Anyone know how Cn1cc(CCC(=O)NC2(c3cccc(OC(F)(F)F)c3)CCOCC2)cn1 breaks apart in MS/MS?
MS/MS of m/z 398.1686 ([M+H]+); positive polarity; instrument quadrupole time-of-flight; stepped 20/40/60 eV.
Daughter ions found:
95.061 63
137.071 17
154.098 100
175.037 34
215.068 27
227.068 10
245.079 29
398.169 12
CCS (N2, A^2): 185.1
